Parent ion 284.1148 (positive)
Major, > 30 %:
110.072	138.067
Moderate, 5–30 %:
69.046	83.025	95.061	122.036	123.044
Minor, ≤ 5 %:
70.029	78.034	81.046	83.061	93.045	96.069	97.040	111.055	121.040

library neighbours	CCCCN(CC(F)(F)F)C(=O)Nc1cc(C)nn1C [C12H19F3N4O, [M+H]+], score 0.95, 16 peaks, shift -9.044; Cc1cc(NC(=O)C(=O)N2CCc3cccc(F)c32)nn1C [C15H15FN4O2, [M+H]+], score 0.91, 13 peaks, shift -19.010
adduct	[M+H]+
neutral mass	283.1069
candidate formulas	C14H13N5O2 (+2.1 ppm), C10H18FNO7 (+2.8 ppm), C9H13F4N5O (+6.7 ppm), C11H19F2NO3S (+7.6 ppm); 21 CHNOPSFCl formulas within 10 ppm
formula	C14H13N5O2
precursor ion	C14H14N5O2+
fragments	138.067 C6H8N3O+; 122.036 C5H4N3O+; 110.072 C5H8N3+; 95.061 C5H7N2+; 93.045 C5H5N2+; 83.061 C4H7N2+; 83.025 C3H3N2O+; 69.046 C3H5N2+
smiles	Cc1cc(NC(=O)c2cc(-c3cccnc3)on2)n(C)n1
instrument	Bruker timsTOF Pro 2
collision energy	60 eV
ccs	171.9
